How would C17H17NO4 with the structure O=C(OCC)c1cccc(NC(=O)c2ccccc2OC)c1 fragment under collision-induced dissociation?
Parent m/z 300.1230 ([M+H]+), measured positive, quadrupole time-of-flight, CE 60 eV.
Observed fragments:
77.0390=999
79.0545=59
92.0264=408
105.0344=54
120.0214=68
135.0449=537
CCS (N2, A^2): 174.4
